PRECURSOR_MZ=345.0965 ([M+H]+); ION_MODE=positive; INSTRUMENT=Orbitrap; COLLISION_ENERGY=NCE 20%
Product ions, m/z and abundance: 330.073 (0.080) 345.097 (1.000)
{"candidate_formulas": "C13H23Cl2FN2OS (0.0 ppm), C18H16O7 (-1.1 ppm), C10H18ClFN4O6 (-1.9 ppm); 50 CHNOPSFCl formulas within 5 ppm", "formula": "C18H16O7", "smiles": "c1(OC)c(O)cc2oc(-c3ccc(OC)c(OC)c3)cc(=O)c2c1O", "name": "Eupatilin", "main_family": "Asteraceae"}
